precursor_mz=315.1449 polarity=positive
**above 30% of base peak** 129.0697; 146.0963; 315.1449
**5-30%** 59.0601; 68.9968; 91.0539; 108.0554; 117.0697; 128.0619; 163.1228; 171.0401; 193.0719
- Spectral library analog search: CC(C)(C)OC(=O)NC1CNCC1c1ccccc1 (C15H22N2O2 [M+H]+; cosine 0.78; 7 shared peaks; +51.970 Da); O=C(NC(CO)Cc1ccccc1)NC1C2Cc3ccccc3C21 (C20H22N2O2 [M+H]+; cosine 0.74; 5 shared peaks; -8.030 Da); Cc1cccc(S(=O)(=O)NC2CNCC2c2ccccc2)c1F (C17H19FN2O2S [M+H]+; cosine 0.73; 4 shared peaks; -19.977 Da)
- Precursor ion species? [M+H]+
- What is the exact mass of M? 314.1379
- Formula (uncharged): C16H18N4O3
- What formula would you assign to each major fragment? 163.1228 C10H15N2+, 146.0963 C10H12N+, 129.0697 C10H9+, 128.0619 C10H8+, 117.0697 C9H9+
- SMILES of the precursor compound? Cn1c(=O)[nH]cc(C(=O)N2CC(N)C(c3ccccc3)C2)c1=O
- Instrument: Orbitrap ID-X
- Which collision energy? NCE 15/20/60 merged
